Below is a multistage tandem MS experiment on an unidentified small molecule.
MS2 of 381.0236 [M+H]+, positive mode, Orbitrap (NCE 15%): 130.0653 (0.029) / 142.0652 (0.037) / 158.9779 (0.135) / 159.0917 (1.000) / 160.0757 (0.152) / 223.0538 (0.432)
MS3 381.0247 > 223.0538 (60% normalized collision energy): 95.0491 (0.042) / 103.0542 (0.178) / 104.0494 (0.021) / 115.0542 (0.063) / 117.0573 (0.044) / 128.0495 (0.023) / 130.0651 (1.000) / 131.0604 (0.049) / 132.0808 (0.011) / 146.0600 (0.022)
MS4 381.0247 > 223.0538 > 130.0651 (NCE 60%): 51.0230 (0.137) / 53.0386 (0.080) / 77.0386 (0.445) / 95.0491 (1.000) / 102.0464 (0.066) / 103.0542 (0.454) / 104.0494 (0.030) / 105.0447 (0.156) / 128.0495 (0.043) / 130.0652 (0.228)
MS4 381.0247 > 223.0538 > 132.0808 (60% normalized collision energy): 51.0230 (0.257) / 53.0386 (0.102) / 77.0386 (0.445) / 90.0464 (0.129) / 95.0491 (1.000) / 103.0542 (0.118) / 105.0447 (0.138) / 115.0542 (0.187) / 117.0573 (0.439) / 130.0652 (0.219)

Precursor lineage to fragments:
C15H14ClN4O2S2+ -(C5H3ClN2S)-> C10H11N2O2S+ -(CH3NO2S)-> C9H8N+
C15H14ClN4O2S2+ -(C5H3ClN2S)-> C10H11N2O2S+ -(CHNO2S)-> C9H10N+
FORMULA: C15H13ClN4O2S2
SMILES: NCCc1cn(S(=O)(=O)c2c(Cl)nc3sccn23)c2ccccc12
